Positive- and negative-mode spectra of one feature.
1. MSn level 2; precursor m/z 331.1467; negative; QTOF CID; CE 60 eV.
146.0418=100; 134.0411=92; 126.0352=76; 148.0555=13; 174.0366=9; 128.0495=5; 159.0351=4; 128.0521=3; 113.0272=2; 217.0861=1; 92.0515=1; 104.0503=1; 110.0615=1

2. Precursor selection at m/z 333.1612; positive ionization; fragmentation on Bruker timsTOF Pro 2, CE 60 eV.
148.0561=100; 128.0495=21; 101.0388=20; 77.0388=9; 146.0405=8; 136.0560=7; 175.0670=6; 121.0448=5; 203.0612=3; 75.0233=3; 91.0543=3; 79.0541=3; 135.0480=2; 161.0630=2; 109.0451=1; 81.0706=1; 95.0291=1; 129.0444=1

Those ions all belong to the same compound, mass 332.1540 from 331.1467 as [M-H]-, 332.1539 from 333.1612 as [M+H]+.
FORMULA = C18H21FN2O3
FRAGMENTS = from the [M-H]- precursor, 174.0366 C10H5FNO-; 148.0555 C9H7FN-; 146.0418 C9H5FN-; 134.0411 C8H5FN-; 126.0352 C9H4N-
SMILES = O=C(Cn1ccc2ccc(F)cc21)NC1CC(O)C12CCOCC2
